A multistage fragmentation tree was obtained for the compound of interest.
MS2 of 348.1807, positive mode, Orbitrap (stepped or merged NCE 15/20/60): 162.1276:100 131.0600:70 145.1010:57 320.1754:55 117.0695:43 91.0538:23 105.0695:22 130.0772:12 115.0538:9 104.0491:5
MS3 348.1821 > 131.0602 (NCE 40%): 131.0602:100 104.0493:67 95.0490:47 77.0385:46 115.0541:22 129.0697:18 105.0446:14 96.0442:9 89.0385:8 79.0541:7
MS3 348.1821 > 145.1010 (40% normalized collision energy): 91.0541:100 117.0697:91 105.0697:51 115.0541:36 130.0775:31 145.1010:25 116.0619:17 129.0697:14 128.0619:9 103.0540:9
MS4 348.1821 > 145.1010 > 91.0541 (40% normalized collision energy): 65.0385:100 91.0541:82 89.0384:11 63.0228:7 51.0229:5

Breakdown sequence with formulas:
C20H22N5O+ -(C9H9N5O)-> C11H13+ -(C4H6)-> C7H7+
1. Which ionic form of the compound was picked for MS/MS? [M+H]+
2. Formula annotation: C20H21N5O
3. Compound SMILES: c1cc(-n2cnnn2)ccc1CC(=O)N1CCc2ccccc2C1CC
